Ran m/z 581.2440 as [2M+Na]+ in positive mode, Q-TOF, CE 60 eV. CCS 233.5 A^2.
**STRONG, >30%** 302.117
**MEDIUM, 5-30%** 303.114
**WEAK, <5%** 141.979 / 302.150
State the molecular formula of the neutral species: C15H18FNO3
